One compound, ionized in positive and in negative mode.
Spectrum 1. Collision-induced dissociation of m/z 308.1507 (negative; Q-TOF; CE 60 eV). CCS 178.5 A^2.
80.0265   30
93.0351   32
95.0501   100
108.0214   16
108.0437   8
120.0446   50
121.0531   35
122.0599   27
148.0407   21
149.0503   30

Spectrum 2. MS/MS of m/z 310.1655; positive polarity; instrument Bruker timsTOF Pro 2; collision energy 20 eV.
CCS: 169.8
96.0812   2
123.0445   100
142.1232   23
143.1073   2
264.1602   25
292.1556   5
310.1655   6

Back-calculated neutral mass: 309.1580 from 308.1507 as [M-H]-, 309.1582 from 310.1655 as [M+H]+.
Q: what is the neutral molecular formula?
C16H23NO5
For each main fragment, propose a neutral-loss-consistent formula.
from the [M+H]+ precursor, 292.1556 C16H22NO4+; 264.1602 C15H22NO3+; 142.1232 C8H16NO+; 123.0445 C7H7O2+
SMILES:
CCOC1CC(NC(=O)c2ccoc2CC)(C(=O)O)C1(C)C
